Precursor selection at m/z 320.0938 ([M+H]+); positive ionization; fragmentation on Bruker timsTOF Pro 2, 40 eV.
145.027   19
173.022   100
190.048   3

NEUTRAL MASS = 319.0854
CANDIDATE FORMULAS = C11H24Cl2NO3P (-1.8 ppm), C14H16F3NO2S (+3.6 ppm), C19H13NO4 (+6.5 ppm); 59 CHNOPSFCl formulas within 10 ppm
FORMULA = C14H16F3NO2S
GROUPS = amide, benzene ring, trifluoromethyl
SMILES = CS(=O)C1(CNC(=O)c2cccc(C(F)(F)F)c2)CCC1
